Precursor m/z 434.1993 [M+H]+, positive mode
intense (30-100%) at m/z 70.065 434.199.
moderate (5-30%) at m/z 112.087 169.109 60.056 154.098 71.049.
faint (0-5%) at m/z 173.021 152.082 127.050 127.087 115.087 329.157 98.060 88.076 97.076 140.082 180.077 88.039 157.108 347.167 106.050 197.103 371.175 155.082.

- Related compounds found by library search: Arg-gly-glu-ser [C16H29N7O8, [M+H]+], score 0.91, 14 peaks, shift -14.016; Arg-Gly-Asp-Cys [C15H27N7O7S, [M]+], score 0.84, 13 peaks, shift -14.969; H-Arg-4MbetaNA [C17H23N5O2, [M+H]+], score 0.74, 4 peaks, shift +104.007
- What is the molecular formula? C15H27N7O8
- Give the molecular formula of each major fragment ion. 169.109 C7H13N4O+; 154.098 C7H12N3O+; 152.082 C7H10N3O+; 127.050 C5H7N2O2+; 112.087 C5H10N3+; 71.049 C4H7O+; 70.065 C4H8N+; 60.056 CH6N3+
- Substructure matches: carboxylic acid; amide; alcohol; primary amine; guanidine
- Any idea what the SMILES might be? O=C(NC(CO)C(=O)O)C(CC(=O)O)NC(=O)CNC(=O)C(N)CCCN=C(N)N
- Name: Arg-gly-asp-ser
- Instrument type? Orbitrap ID-X, MSn scans merged into one pseudo-MS2
- Which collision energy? stepped or merged NCE 15/20/40/45/60
